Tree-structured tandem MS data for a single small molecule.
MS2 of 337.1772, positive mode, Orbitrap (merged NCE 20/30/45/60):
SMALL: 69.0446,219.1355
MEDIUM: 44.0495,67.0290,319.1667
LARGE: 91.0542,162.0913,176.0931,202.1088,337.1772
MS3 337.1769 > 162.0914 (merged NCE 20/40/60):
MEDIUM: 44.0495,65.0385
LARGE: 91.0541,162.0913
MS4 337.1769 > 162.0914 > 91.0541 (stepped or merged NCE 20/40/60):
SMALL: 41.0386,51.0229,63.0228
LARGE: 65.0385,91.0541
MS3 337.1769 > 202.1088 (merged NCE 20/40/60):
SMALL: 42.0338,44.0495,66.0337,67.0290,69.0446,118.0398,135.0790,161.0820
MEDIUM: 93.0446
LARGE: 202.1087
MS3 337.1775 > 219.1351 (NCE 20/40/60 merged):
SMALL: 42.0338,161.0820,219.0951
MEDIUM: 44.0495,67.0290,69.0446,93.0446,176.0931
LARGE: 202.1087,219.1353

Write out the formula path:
C18H21N6O+ -(C8H9N5)-> C10H12NO+ -(C3H5NO)-> C7H7+
C18H21N6O+ -(C8H9NO)-> C10H12N5+
C18H21N6O+ -(C8H6O)-> C10H15N6+
1. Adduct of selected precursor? [M+H]+
2. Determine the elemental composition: C18H20N6O
3. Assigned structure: Cc1nc(NCCNC(=O)Cc2ccccc2)cc(-n2cccn2)n1
